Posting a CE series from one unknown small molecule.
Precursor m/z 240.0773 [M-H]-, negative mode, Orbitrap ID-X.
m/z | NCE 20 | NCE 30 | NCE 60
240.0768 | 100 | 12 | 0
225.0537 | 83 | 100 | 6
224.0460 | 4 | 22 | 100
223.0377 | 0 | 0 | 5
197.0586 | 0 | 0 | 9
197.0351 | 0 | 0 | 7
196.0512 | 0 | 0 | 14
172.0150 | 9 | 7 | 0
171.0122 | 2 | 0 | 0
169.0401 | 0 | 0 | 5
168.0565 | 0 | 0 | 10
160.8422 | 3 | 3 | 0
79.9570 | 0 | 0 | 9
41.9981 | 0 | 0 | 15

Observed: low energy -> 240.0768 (C13H10N3O2-) base peak; high energy -> 224.0460 (C12H6N3O2-) base peak.
State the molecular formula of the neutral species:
C13H11N3O2
Class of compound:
Indoles and derivatives / Indolines
Predicted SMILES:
COc1ccc2c(c1)C(=Cc1cnc[nH]1)C(=O)N2
